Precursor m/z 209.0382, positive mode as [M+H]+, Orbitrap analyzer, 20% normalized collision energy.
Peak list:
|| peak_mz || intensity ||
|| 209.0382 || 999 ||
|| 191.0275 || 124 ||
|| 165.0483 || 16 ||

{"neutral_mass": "208.0306", "formula": "C9H8N2O2S", "precursor_ion": "C9H9N2O2S+", "groups": "carboxylic acid; thiazole", "smiles": "Cc1ncsc1-c1c[nH]cc1C(=O)O"}
